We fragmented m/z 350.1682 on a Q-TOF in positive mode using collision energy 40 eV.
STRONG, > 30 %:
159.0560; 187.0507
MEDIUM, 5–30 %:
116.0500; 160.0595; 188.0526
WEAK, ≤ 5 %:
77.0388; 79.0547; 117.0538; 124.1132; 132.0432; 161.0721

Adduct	[M+H]+
Formula	C18H21F2N3O2
Smiles	O=C(NCCC1CCC(F)(F)CC1)c1cccc(-n2cc[nH]c2=O)c1
Name	N-[2-(4,4-difluorocyclohexyl)ethyl]-3-(2-oxo-2,3-dihydro-1H-imidazol-1-yl)benzamide
